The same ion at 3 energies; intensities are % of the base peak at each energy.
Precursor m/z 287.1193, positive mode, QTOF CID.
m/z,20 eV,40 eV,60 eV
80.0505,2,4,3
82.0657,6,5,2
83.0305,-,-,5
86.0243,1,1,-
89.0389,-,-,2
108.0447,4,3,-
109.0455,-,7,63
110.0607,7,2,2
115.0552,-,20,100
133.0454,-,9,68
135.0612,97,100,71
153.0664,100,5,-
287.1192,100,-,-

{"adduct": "[M+H]+", "formula": "C16H15FN2O2", "smiles": "O=C(NC1CCc2cc(F)ccc21)c1cc(C2CC2)no1"}
